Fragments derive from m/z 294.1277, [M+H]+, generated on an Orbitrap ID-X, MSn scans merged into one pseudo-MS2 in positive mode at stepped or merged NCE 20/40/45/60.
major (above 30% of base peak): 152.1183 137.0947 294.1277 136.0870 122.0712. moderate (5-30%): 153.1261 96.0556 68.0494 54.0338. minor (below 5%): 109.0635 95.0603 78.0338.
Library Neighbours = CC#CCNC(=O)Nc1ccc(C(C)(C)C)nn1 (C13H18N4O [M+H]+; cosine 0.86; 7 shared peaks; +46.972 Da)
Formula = C14H19N3O2S
Groups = sulfonamide, benzene ring, pyrazole
Smiles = Cn1nc(C(C)(C)C)cc1NS(=O)(=O)c1ccccc1
